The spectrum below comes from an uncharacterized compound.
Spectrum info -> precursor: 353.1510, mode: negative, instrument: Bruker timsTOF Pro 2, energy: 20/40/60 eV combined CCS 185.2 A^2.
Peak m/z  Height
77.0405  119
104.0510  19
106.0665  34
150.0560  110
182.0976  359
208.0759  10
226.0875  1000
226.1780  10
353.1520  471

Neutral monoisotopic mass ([M-H]-): 353.1510 + 1.0073 = 354.1583 Da
There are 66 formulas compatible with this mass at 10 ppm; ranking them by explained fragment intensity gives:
C14H23N6O3P +3.8 ppm, 100%
C18H27FN2S2 -4.8 ppm, 100%
C20H22N2O4 +0.9 ppm, 99%
Parsimony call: C20H22N2O4 (+0.9 ppm, RDBE 11) beats C14H23N6O3P, which covers the fragments equally but needs more heteroatom kinds.
Here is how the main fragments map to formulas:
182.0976 C13H12N-, loss of C7H9NO4
106.0665 C7H8N-, loss of C13H13NO4
77.0405 C6H5-, loss of C14H16N2O4
Substructures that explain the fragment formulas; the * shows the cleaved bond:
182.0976 *c1ccccc1N(C)c1ccccc1
106.0665 *N(C)c1ccccc1
77.0405 *c1ccccc1
With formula C20H22N2O4, the structure that explains the spectrum is CN(c1ccccc1)c1ccccc1C(=O)N1CCOC(CC(=O)O)C1.
